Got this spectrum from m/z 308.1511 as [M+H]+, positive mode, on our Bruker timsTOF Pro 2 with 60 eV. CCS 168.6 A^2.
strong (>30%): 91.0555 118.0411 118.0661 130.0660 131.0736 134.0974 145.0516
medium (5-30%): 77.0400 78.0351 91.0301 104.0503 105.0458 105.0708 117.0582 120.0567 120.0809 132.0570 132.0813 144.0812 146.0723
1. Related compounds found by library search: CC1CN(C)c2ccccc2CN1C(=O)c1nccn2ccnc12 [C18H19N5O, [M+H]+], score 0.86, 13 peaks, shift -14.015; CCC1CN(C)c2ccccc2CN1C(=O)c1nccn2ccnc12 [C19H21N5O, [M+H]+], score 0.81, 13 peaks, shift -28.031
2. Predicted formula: C17H17N5O
3. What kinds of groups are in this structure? amide, aniline nitrogen, benzene ring, imidazole
4. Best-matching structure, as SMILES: CN1CCN(C(=O)c2nccn3ccnc23)Cc2ccccc21
